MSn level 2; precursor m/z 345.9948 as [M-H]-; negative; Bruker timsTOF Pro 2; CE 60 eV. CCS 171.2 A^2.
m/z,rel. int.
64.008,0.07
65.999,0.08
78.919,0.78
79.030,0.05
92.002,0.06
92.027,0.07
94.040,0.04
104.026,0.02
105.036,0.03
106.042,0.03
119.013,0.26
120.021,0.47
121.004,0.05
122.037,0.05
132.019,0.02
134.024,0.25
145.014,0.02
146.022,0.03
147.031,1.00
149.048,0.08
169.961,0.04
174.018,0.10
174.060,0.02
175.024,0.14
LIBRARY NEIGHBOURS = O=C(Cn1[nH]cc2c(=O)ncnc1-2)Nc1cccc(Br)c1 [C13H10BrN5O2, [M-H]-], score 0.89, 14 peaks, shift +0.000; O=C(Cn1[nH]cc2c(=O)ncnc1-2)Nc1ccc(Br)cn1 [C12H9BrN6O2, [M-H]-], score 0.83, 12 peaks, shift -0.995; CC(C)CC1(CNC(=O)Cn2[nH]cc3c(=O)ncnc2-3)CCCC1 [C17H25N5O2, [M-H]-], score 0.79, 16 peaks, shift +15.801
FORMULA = C13H10BrN5O2
GROUPS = amide, benzene ring, pyrazole, pyrimidine, aryl bromide
SMILES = c1(Br)ccc(NC(=O)Cn2[nH]cc3c(=O)ncnc2-3)cc1
